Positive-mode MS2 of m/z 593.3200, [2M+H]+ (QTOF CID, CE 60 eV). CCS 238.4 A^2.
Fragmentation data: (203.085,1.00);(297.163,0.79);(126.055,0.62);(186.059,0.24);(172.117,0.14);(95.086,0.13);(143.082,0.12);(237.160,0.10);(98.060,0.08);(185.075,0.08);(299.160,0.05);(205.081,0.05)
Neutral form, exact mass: 296.1558. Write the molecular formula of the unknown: C15H24N2O2S. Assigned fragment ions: 297.163 C15H25N2O2S+; 237.160 C13H21N2O2+; 203.085 C8H15N2O2S+; 186.059 C8H12NO2S+; 172.117 C9H18NS+; 143.082 C6H11N2O2+; 126.055 C6H8NO2+; 95.086 C7H11+. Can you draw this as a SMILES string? O=C1CC(C(=O)N2CCSC3(CCCCC3)C2)CCN1.
